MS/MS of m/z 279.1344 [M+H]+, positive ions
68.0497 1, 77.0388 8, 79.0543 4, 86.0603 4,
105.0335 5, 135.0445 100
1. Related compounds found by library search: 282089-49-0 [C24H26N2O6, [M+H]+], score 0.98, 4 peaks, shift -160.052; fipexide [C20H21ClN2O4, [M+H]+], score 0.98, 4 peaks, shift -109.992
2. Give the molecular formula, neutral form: C14H18N2O4
3. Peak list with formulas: 135.0445 C8H7O2+, 105.0335 C7H5O+, 86.0603 C4H8NO+, 79.0543 C6H7+, 77.0388 C6H5+
4. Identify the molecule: N-[(1,3-dioxaindan-5-yl)methyl]-4-hydroxy-N-methylpyrrolidine-2-carboxamide
5. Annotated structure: CN(Cc1ccc2c(c1)OCO2)C(=O)C1CC(O)CN1
6. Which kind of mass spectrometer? Bruker timsTOF Pro 2
7. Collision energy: 40 eV
8. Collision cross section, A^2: 166.8
